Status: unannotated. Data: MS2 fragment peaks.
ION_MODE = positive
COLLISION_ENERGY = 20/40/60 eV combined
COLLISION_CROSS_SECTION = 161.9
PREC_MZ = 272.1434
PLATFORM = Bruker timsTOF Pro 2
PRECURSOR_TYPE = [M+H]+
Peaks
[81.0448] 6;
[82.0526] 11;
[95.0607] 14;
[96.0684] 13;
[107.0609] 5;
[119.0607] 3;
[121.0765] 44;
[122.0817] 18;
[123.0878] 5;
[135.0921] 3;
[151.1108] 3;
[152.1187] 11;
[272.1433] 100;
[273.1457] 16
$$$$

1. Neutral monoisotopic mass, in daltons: 271.1354
2. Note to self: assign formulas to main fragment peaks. 152.1187 C8H14N3+, 121.0765 C7H9N2+, 96.0684 C5H8N2+, 95.0607 C5H7N2+, 82.0526 C4H6N2+
3. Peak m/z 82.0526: C4H6N2+
4. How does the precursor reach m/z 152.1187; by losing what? C4H8O2S
5. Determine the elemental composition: C12H21N3O2S
6. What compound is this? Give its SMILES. CCCCS(=O)(=O)NCC1CCc2nccn2C1
